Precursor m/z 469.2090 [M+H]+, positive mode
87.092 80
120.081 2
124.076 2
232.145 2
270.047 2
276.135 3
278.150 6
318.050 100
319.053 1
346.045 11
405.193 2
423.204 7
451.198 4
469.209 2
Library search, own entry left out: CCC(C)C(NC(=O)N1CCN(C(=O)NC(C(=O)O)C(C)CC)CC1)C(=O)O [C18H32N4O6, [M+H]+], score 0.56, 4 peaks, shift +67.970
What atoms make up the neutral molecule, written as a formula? C24H28N4O6
What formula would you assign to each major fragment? 423.204 C23H27N4O4+, 278.150 C14H20N3O3+, 87.092 C4H11N2+
Instrument: Orbitrap ID-X
Which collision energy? 15% (normalized)
